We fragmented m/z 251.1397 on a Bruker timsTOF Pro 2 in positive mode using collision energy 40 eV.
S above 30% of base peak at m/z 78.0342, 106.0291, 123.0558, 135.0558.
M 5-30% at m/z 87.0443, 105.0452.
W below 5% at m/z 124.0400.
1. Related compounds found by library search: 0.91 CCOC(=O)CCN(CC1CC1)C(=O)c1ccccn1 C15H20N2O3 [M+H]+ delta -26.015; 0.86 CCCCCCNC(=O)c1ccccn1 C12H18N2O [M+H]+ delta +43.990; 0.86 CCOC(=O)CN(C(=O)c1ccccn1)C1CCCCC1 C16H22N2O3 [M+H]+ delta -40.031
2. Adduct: [M+H]+
3. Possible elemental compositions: C13H18N2O3 (+2.7 ppm), C11H23O4P (-3.9 ppm), C8H19ClN6O (+6.1 ppm), C11H15FN6 (-7.2 ppm), C13H18F4 (-8.2 ppm); 10 CHNOPSFCl formulas within 10 ppm
4. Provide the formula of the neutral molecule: C13H18N2O3
5. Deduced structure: COC(=O)CCN(C(=O)c1ccccn1)C(C)C
